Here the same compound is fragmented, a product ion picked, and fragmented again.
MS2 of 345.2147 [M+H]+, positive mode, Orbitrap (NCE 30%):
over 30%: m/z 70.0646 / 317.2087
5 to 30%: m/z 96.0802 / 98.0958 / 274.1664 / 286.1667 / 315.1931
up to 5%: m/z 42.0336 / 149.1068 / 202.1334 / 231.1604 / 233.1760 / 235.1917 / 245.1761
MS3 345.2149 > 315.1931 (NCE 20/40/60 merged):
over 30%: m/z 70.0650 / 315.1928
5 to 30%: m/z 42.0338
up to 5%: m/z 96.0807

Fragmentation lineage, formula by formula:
C16H25N8O+ -(H2N2)-> C16H23N6O+
{"formula": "C16H24N8O", "smiles": "Cc1nc(C2CCN(C)CC2)c2n1CCN(C(=O)Cn1cnnn1)C2"}
